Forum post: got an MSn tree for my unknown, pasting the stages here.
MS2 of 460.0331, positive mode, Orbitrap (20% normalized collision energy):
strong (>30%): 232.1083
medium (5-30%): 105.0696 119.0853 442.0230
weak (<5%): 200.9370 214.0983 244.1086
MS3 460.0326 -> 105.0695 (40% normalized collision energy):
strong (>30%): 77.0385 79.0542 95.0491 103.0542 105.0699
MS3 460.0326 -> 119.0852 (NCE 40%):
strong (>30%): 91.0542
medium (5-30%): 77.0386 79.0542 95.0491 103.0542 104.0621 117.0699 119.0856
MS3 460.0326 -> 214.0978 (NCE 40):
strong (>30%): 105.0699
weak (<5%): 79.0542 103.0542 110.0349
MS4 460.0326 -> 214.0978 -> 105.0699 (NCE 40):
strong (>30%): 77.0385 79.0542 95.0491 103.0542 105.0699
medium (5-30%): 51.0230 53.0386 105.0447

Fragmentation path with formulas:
C20H19BrN3O3S+ -(C12H10BrN3O3S)-> C8H9+
C20H19BrN3O3S+ -(C8H7BrO2S)-> C12H12N3O+ -(C4H3N3O)-> C8H9+
By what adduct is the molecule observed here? [M+H]+
Formula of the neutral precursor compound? C20H18BrN3O3S
Can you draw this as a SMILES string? O=C(CSc1ccc(Br)cc1)Nc1cn(CCc2ccccc2)nc1C(=O)O
